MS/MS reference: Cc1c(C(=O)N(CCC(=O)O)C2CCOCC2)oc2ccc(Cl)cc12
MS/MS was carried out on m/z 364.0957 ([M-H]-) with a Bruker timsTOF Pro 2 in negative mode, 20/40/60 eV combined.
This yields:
137.0168   31, 165.0118   100, 292.0760   72, 364.0984   38
CCS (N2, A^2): 197.9
